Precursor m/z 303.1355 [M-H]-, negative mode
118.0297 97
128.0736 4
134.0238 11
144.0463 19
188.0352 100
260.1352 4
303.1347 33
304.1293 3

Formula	C16H20N2O4
Smiles	CC1CN(C(=O)CC2Oc3ccccc3NC2=O)CCC1O
Instrument	Bruker timsTOF Pro 2
Collision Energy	stepped 20/40/60 eV
